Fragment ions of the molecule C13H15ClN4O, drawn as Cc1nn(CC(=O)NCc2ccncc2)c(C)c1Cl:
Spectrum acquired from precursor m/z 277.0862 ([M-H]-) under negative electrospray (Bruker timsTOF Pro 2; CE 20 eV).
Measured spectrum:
105.0455 31
129.0227 100
133.0404 58
143.0367 15
143.0465 3
147.0540 2
147.0611 2
277.0876 94
Ion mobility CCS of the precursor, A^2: 166.9
